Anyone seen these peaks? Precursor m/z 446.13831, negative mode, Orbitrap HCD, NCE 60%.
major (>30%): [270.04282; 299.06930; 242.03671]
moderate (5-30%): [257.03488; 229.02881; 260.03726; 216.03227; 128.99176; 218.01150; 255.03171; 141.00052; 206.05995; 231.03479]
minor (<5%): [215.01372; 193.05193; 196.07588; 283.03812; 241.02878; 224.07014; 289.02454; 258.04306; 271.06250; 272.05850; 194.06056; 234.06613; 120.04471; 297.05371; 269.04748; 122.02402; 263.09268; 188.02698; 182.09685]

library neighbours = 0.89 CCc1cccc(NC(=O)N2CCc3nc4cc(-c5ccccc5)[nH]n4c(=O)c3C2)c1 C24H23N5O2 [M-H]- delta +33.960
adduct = [M-H]-
candidate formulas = C24H22ClN5O2 (-1.4 ppm), C14H27F6N3O2S2 (+1.6 ppm), C14H22FN9O5S (+1.6 ppm), C29H21NO4 (-3.3 ppm); 109 CHNOPSFCl formulas within 5 ppm
formula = C24H22ClN5O2
fragments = 299.06930 C15H12ClN4O-, 283.03812 C14H8ClN4O-, 271.06250 C16H7N4O-, 258.04306 C13H9ClN3O-, 241.02878 C12H6ClN4-
smiles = CCc1ccc(NC(=O)N2CCc3nc4cc(-c5ccccc5Cl)[nH]n4c(=O)c3C2)cc1
